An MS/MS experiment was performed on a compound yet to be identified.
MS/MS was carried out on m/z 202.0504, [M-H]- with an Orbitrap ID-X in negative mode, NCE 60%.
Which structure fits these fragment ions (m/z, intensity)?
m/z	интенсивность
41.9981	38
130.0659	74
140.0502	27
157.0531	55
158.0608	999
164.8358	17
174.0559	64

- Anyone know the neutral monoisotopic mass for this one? 203.0582
- Give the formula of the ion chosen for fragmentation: C11H8NO3-
- Propose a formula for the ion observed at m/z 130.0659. C9H8N-
- Which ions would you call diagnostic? 41.9981 = cyanate
- What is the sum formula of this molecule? C11H9NO3
- Write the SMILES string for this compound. Cc1c(C(=O)O)[nH]c(=O)c2ccccc12
